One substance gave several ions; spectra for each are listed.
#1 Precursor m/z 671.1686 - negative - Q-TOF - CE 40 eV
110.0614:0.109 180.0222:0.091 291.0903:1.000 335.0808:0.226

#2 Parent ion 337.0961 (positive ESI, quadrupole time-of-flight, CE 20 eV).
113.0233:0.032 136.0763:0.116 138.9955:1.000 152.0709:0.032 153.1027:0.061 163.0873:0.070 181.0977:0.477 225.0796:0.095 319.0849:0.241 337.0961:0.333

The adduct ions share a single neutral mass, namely 336.0879 from 671.1686 as [2M-H]-; 336.0888 from 337.0961 as [M+H]+.
Deduce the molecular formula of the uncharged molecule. C16H17ClN2O4. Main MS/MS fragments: from the [2M-H]- precursor, 335.0808 C16H16ClN2O4-, 291.0903 C15H16ClN2O2-, 180.0222 C9H7ClNO-, 110.0614 C6H8NO-. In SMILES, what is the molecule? O=C(c1ccc(Cl)cc1)N1CCN(C(=O)C2(C(=O)O)CC2)CC1.
